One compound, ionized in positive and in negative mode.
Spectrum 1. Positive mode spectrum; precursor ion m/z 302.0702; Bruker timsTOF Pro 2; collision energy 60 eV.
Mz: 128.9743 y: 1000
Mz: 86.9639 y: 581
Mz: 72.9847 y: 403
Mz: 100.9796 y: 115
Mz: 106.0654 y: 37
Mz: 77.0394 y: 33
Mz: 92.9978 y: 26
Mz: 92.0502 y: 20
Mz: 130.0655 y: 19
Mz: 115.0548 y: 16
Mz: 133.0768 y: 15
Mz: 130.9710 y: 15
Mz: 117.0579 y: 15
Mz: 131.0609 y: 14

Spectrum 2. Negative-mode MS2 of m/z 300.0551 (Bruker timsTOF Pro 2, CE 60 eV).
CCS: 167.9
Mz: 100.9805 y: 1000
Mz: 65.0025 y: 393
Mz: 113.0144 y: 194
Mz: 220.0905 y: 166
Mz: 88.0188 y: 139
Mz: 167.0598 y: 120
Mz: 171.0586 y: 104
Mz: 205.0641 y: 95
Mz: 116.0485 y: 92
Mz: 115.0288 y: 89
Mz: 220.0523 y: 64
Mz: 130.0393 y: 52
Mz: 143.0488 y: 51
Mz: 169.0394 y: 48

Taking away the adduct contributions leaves 301.0629 from 302.0702 as [M+H]+; 301.0624 from 300.0551 as [M-H]-.
{"formula": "C15H12ClN3O2", "fragments": "from the [M+H]+ precursor, 128.9743 C5H2ClO2+; 100.9796 C4H2ClO+; 77.0394 C6H5+; 72.9847 C3H2Cl+", "smiles": "Cc1cc(NC(=O)c2ccoc2Cl)n(-c2ccccc2)n1", "name": "2-chloro-N-(3-methyl-1-phenyl-1H-pyrazol-5-yl)furan-3-carboxamide"}
